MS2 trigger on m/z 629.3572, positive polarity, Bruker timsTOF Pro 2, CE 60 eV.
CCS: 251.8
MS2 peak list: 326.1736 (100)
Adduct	[2M+Na]+
Formula	C18H25NO3
Fragments	326.1736 C18H25NNaO3+
